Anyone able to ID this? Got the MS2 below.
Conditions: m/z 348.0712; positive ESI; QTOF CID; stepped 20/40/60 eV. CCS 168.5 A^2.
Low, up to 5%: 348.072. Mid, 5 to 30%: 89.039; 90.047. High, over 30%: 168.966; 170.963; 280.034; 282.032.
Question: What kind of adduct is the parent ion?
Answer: [M+H]+
Question: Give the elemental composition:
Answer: C16H18BrN3O
Question: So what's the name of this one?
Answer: N-[(2-bromophenyl)methyl]-N-[2-(1H-imidazol-1-yl)ethyl]cyclopropanecarboxamide
Question: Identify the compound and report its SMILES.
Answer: O=C(C1CC1)N(CCn1ccnc1)Cc1ccccc1Br
